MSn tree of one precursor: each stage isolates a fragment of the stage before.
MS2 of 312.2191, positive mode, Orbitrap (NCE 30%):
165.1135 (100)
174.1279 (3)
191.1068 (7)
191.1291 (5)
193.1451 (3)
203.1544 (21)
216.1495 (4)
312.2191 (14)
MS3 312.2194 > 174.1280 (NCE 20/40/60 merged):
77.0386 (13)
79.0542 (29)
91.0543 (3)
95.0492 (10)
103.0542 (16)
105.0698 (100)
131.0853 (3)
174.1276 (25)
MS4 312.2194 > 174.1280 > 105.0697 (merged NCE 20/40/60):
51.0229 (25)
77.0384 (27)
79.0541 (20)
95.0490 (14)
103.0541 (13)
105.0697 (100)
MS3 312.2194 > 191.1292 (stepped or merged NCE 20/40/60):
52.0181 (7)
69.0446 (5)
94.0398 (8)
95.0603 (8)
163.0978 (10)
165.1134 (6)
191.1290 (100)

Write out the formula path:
C18H26N5+ -(C6H10N4)-> C12H16N+ -(C4H7N)-> C8H9+
C18H26N5+ -(C8H11N)-> C10H15N4+
- Ion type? [M+H]+
- Which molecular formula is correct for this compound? C18H25N5
- Top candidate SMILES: c1(N2CCN(CCc3ccccc3)CC2)nccc(NCC)n1
